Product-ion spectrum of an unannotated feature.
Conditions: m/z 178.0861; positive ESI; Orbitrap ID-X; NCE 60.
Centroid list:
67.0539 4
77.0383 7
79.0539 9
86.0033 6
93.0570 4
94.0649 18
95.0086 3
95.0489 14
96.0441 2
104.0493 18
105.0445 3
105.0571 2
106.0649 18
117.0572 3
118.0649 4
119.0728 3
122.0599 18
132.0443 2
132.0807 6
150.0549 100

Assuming [M+H]+, what neutral mass results? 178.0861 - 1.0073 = 177.0788 Da.
Of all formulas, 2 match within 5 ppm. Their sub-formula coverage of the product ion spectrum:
C10H11NO2 -0.9 ppm, 96%
C5H12ClN5 +4.0 ppm, 3%
Alternative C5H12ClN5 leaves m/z 104.0493 unexplained; C10H11NO2 annotates it as C7H6N+.
Going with C10H11NO2 here - most fragments fit it, -0.9 ppm off, RDBE 6.
Fragment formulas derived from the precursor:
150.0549 C8H8NO2+, loss of ethylene (C2H4)
122.0599 C7H8NO+, loss of C3H4O
106.0649 C7H8N+, loss of C3H4O2
104.0493 C7H6N+, loss of C3H6O2 (methyl acetate or propionic acid)
95.0489 C6H7O+, loss of C4H5NO
94.0649 C6H8N+, loss of C4H4O2
79.0539 C6H7+, loss of C4H5NO2
We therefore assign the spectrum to O=C(O)c1ccc2c(c1)CCCN2, a compound of formula C10H11NO2.
